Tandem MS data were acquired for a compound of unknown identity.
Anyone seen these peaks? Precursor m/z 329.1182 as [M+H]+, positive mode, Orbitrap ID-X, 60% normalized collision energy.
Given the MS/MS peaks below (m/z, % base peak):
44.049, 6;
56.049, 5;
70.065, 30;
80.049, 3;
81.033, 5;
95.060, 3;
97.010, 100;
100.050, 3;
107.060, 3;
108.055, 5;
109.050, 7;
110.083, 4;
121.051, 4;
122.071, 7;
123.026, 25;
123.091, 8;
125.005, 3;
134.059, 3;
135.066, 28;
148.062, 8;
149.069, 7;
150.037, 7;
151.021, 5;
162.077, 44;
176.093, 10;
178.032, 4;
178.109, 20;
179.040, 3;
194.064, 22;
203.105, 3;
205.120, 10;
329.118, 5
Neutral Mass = 328.1106
Precursor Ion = C15H17N6OS+
Fragments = 194.064 C10H12NOS+; 178.109 C8H12N5+; 162.077 C7H8N5+; 97.010 C5H5S+; 70.065 C4H8N+
Formula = C15H16N6OS
Groups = amide; aniline nitrogen; piperazine; thiophene
Name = 2-(THIOPHEN-2-YL)-1-(4-{[1,2,4]TRIAZOLO[4,3-B]PYRIDAZIN-7-YL}PIPERAZIN-1-YL)ETHAN-1-ONE
Smiles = O=C(Cc1cccs1)N1CCN(c2cnn3cnnc3c2)CC1
